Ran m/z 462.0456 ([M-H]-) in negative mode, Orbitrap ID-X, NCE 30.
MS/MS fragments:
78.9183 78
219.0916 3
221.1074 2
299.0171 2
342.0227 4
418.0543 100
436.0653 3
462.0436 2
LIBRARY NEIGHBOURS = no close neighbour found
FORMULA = C23H18BrN3O3
FRAGMENTS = 418.0543 C22H17BrN3O-, 78.9183 Br-
NEUTRAL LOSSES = CO2 (carbon dioxide) to 418.0543
SMILES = Cc1cc(C=C(C#N)C(=O)Nc2cccc(Br)c2)c(C)n1-c1ccc(C(=O)O)cc1
